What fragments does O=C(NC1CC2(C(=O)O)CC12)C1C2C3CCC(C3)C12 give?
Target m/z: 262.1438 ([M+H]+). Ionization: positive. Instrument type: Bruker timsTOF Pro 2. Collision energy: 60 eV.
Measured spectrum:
65.038; 0.26 [C5H5+]
77.039; 1.00 [C6H5+]
79.054; 0.64 [C6H7+]
82.065; 0.12 [C5H8N+]
91.057; 0.12
93.035; 0.08 [C6H5O+]
105.069; 0.17 [C8H9+]
107.047; 0.09 [C7H7O+]
115.057; 0.13
117.073; 0.10
130.066; 0.10 [C9H8N+]
175.064; 0.06 [C10H9NO2+]
Ion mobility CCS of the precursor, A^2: 164.9
